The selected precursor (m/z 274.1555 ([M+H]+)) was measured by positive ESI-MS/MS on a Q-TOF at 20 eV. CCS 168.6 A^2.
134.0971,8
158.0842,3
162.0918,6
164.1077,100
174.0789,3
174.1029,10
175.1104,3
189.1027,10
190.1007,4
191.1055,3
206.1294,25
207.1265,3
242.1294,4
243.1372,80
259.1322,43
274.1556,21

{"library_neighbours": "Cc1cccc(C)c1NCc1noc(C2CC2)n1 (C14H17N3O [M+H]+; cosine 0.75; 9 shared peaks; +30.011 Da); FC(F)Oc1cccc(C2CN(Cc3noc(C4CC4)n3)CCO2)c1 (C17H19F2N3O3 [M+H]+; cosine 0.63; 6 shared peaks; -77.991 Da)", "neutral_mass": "273.1477", "formula": "C15H19N3O2", "precursor_ion": "C15H20N3O2+", "neutral_losses": "CH3 (a methyl radical) to 259.1322", "groups": "methoxy; aniline nitrogen; benzene ring", "name": "N-[(5-cyclopropyl-1,2,4-oxadiazol-3-yl)methyl]-3-methoxy-2,4-dimethylaniline", "smiles": "c1(C)ccc(NCc2noc(C3CC3)n2)c(C)c1OC"}
